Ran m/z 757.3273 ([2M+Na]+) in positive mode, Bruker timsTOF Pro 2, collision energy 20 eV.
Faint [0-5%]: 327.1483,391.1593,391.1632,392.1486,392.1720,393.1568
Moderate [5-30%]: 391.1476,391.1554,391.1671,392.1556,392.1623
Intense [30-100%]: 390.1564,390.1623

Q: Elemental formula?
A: C16H25N5O3S
